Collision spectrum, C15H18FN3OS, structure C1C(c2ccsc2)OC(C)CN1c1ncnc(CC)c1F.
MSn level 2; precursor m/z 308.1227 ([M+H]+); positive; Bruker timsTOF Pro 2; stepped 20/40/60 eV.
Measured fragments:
100.043:3 112.045:4 139.067:2 140.074:9 142.078:5 146.072:2 147.079:4 154.079:4 155.098:21 162.103:8 167.086:4 182.109:21 308.124:100
